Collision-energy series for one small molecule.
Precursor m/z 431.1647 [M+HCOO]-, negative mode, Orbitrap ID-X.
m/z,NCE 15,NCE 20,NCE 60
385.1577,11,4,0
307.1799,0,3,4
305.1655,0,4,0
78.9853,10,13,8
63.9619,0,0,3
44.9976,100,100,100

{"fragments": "385.1577 C21H25N2O3S-, 78.9853 CH3O2S-", "formula": "C21H26N2O3S", "smiles": "CS(=O)(=O)N(CC(=O)NC1CCCCC1)c1ccc2c3c(cccc13)CC2"}
